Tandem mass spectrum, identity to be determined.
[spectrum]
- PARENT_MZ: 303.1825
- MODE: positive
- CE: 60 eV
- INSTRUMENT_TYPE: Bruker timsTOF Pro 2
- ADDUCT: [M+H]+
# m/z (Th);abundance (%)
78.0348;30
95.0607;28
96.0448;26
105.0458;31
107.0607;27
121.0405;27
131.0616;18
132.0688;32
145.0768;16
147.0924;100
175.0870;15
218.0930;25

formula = C16H22N4O2
groups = lactam; urea; pyridine
smiles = O=C(NCCC1CC1)NC1CCCN(c2cccnc2)C1=O
